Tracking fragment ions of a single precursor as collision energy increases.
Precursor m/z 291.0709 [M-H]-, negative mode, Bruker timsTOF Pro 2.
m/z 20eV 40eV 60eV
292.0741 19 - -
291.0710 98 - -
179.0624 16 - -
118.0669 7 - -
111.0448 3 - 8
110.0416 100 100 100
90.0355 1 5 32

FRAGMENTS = 179.0624 C9H8FN2O-, 110.0416 C6H5FN-
FORMULA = C15H14ClFN2O
SMILES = O=C(CNCc1ccccc1Cl)Nc1cccc(F)c1
